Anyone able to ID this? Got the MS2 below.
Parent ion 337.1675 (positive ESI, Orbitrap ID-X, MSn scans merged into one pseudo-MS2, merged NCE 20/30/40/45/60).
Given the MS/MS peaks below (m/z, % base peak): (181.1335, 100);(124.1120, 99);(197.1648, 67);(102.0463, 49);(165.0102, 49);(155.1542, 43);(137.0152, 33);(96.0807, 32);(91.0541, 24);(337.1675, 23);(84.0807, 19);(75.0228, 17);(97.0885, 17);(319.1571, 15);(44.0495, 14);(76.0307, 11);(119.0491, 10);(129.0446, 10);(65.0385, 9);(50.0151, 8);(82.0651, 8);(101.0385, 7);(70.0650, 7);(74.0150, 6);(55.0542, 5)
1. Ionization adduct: [M+H]+
2. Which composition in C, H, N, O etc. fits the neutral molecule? C18H25ClN2O2
3. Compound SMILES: CN1CCCC1C1CCCN1C(=O)CC(O)c1ccc(Cl)cc1
